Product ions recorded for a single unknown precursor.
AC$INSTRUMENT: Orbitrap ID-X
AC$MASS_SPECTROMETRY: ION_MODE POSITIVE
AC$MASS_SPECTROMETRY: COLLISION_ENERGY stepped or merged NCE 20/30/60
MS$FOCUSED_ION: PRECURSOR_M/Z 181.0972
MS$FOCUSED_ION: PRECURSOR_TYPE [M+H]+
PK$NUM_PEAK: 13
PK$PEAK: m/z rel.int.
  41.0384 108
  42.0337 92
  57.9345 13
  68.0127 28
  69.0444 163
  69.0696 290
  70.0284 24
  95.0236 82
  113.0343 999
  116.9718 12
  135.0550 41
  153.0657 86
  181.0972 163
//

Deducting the [M+H]+ adduct from the precursor gives 181.0972 - 1.0073 = 180.0899 Da.
Within 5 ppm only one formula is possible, C9H12N2O2, with an error of +0.3 ppm and RDBE 5.
Candidate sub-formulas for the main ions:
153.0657 C7H9N2O2+, loss of ethylene (C2H4)
113.0343 C4H5N2O2+, loss of C5H8
69.0696 C5H9+, loss of C4H4N2O2
69.0444 C3H5N2+, loss of C6H8O2
41.0384 C3H5+, loss of C6H8N2O2
Everything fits O=C(O)c1cnn(C2CCCC2)c1, a C9H12N2O2 molecule.
Caveat: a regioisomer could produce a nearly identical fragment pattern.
